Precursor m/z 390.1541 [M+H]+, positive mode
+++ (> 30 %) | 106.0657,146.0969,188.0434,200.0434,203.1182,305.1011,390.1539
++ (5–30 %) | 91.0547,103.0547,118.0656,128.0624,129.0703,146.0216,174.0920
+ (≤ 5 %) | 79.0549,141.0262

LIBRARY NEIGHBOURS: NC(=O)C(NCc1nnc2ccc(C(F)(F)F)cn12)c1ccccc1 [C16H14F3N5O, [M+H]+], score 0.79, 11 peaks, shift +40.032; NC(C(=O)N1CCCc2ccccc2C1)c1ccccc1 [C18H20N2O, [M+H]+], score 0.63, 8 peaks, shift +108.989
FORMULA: C19H18F3N5O
FRAGMENTS: 203.1182 C12H15N2O+; 200.0434 C8H5F3N3+; 188.0434 C7H5F3N3+; 146.0969 C10H12N+; 106.0657 C7H8N+
GROUPS: amide, secondary amine, benzene ring, pyridine, trifluoromethyl
SMILES: O=C(NC1CC1)C(NCc1nnc2ccc(C(F)(F)F)cn12)c1ccccc1
NAME: N-cyclopropyl-2-phenyl-2-({[6-(trifluoromethyl)-[1,2,4]triazolo[4,3-a]pyridin-3-yl]methyl}amino)acetamide
INSTRUMENT: Bruker timsTOF Pro 2
COLLISION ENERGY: stepped 20/40/60 eV
CCS: 191.8
